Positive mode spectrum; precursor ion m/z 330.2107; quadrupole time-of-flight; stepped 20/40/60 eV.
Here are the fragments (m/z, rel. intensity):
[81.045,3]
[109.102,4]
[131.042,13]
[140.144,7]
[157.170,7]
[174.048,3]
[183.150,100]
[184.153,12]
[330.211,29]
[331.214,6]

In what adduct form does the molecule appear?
[M+H]+
Identify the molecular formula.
C15H25F2N5O
Canonical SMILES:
C(NC(=O)NCC1N(C)CCCC1(C)C)c1nccn1C(F)F
